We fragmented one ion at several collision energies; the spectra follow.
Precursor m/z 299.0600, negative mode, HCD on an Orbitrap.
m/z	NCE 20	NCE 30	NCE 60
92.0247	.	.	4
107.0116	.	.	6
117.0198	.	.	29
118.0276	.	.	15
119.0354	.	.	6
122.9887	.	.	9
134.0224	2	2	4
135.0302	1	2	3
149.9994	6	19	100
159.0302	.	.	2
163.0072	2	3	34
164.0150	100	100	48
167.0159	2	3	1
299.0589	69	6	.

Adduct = [M-H]-
Fragments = 163.0072 C6H3N4S-; 149.9994 C5H2N4S-; 118.0276 C5H2N4-; 117.0198 C5HN4-
Formula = C14H12N4O2S
Smiles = COc1ccc(C(=O)CSc2ncnc3nc[nH]c23)cc1
